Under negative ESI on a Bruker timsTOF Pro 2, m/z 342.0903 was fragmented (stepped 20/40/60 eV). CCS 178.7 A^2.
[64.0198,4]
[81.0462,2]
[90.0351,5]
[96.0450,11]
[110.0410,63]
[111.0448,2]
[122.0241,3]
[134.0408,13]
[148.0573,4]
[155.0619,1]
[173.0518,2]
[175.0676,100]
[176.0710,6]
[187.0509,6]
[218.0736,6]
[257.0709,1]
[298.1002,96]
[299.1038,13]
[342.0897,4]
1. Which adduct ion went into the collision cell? [M-H]-
2. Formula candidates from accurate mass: C11H20Cl2FN5O2 (-0.7 ppm), C17H14FN3O4 (+2.2 ppm), C15H19F2N3S2 (-3.7 ppm), C13H18F4NO3P (+4.5 ppm), C14H14N7O2P (+8.5 ppm); 82 CHNOPSFCl formulas within 10 ppm
3. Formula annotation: C17H14FN3O4
4. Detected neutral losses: CO2 (carbon dioxide) to 298.1002
5. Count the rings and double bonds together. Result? 12
6. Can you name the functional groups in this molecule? carboxylic acid; amide; benzene ring; furan; pyrazole; aryl fluoride
7. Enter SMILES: Cc1c(C(=O)NCc2ccc(C(=O)O)o2)cnn1-c1ccc(F)cc1
